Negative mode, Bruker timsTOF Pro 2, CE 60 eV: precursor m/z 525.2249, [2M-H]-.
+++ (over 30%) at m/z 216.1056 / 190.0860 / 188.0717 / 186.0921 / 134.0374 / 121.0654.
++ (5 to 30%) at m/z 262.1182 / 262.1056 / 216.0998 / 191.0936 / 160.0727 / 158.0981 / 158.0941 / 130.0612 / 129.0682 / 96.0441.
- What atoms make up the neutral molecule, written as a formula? C14H17NO4
- Major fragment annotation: 188.0717 C11H10NO2-, 186.0921 C12H12NO-, 121.0654 C8H9O-
- Structure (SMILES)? COCc1ccc(C(=O)N2CCCC2C(=O)O)cc1
